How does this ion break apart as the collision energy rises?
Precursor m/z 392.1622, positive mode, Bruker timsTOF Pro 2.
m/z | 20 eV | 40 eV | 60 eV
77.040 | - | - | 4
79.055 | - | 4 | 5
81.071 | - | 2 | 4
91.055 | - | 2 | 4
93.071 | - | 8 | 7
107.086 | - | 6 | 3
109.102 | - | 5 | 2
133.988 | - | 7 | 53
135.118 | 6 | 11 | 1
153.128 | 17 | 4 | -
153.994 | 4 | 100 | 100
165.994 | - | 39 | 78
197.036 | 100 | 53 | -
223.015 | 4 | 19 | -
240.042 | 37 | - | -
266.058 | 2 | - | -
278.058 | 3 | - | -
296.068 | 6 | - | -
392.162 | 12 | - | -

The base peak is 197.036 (C6H8F3N2S+) when the collision energy is low and 153.994 (C4H3F3NS+) when it is high.
What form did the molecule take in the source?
[M+H]+
Molecular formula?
C17H24F3N3O2S
Predicted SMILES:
CN(Cc1nc(C(F)(F)F)cs1)C(=O)NC1CCOC2(CCCCC2)C1
